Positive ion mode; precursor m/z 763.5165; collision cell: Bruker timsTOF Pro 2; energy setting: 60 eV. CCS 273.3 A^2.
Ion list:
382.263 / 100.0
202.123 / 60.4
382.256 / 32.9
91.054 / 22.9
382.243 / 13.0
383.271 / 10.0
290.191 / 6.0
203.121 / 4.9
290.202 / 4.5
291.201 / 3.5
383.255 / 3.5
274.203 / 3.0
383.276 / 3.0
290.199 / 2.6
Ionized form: [2M+H]+
What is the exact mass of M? 381.2529
Provide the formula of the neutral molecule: C22H31N5O
Precursor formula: C44H63N10O2+
Anything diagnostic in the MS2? 91.054 = benzyl/tropylium
Which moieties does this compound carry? amide; tertiary amine; benzene ring; piperidine
Structure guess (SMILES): CC(C)c1nnc2n1CC(NC(=O)C1CCN(Cc3ccccc3)CC1)CC2
